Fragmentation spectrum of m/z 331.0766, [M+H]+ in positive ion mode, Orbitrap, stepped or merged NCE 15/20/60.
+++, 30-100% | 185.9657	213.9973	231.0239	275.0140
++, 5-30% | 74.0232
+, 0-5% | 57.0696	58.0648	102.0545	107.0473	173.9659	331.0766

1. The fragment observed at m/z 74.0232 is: C2H4NO2+
2. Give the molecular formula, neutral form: C12H19BrN4O2
3. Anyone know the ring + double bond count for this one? 5
4. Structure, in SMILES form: CC(C)(C)OC(=O)NCCCNc1ncc(Br)cn1
